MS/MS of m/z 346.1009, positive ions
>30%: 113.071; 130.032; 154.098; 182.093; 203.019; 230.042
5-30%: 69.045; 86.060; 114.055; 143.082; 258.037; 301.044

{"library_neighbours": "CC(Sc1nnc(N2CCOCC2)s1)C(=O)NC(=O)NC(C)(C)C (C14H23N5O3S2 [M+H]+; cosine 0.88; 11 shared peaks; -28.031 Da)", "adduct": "[M+H]+", "candidate_formulas": "C20H15N3OS (+0.1 ppm), C12H19N5O3S2 (+2.0 ppm), C9H21ClN5O5P (-9.4 ppm); 85 CHNOPSFCl formulas within 10 ppm", "formula": "C12H19N5O3S2", "precursor_ion": "C12H20N5O3S2+", "fragments": "301.044 C10H13N4O3S2+; 230.042 C8H12N3OS2+; 143.082 C6H11N2O2+; 114.055 C5H8NO2+; 113.071 C5H9N2O+", "neutral_losses": "C2H7N (dimethylamine or ethylamine) to 301.044", "smiles": "CCNC(=O)NC(=O)C(C)Sc1nnc(N2CCOCC2)s1", "name": "3-ethyl-1-(2-{[5-(morpholin-4-yl)-1,3,4-thiadiazol-2-yl]sulfanyl}propanoyl)urea", "instrument": "Bruker timsTOF Pro 2", "collision_energy": "40 eV", "ccs": "181.1"}
